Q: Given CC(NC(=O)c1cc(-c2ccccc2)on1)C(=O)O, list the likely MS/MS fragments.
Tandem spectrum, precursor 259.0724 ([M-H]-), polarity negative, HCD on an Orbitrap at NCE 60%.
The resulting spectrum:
65.9980|100,144.0449|67,102.0344|62,41.0028|9,
50.0031|4,146.0242|3,41.9981|2
